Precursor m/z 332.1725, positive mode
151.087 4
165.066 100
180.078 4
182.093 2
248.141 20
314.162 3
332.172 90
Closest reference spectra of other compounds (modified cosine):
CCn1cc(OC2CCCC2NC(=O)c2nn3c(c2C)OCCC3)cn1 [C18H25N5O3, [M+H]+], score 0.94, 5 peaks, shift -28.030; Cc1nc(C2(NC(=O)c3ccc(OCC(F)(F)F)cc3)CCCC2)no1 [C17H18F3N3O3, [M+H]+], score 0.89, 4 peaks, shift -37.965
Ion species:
[M+H]+
Candidate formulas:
C10H27Cl2N7O (-0.6 ppm), C16H21N5O3 (+2.4 ppm), C16H21F4N3 (-5.8 ppm); 36 CHNOPSFCl formulas within 10 ppm
So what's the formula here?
C16H21N5O3
Elemental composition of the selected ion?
C16H22N5O3+
Assign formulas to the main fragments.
248.141 C13H18N3O2+, 180.078 C8H10N3O2+, 165.066 C8H9N2O2+
SMILES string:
Cc1c(C(=O)NC2CCCC2Oc2cn[nH]c2)nn2c1OCCC2
MS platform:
Bruker timsTOF Pro 2
Energy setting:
20 eV
Collision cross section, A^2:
181.0
